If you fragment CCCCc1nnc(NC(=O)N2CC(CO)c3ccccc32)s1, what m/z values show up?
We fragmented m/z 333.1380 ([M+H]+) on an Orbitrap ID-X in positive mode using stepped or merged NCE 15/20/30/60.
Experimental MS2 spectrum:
high:
333.1372 [C16H21N4O2S+], 184.0539 [C7H10N3OS+], 150.0912 [C9H12NO+]
mid:
176.0705 [C10H10NO2+], 146.0599 [C9H8NO+], 132.0806 [C9H10N+], 132.0442 [C8H6NO+], 130.0650 [C9H8N+]
